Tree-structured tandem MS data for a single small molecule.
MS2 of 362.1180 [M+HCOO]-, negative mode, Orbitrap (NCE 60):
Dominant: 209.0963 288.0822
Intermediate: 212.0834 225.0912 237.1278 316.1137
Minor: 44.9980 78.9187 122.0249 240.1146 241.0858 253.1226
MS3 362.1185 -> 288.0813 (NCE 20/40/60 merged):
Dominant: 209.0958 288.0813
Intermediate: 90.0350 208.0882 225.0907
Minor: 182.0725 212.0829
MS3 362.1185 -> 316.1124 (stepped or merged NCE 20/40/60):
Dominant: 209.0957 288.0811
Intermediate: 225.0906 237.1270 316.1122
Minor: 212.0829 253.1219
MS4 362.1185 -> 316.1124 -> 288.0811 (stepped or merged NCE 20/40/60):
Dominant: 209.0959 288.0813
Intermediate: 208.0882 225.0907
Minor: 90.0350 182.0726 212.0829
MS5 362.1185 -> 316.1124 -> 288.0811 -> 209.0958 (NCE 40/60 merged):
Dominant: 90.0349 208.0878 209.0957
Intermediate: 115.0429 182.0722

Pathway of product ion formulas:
C17H20N3O4S- -(C3H6O2)-> C14H14N3O2S-
C17H20N3O4S- -(CH2O2)-> C16H18N3O2S- -(C2H4)-> C14H14N3O2S- -(CH3O2S)-> C13H11N3-
Question: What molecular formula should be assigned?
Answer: C16H19N3O2S
Question: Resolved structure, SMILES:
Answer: Cc1nc(Nc2ccc(S(C)(=O)=O)cc2)cc(C2CCC2)n1
Question: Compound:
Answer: 6-cyclobutyl-N-(4-methanesulfonylphenyl)-2-methylpyrimidin-4-amine
